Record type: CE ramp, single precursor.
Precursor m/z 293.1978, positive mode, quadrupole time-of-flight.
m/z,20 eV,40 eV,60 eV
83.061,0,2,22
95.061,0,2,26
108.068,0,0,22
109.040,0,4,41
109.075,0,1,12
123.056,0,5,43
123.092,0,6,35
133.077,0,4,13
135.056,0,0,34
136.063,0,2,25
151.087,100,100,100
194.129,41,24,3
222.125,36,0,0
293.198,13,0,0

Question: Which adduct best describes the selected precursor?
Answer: [M+H]+
Question: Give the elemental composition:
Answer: C15H24N4O2
Question: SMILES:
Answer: Cc1n[nH]c(C(C)C)c1C(=O)NC(C)C(=O)N1CCCC1
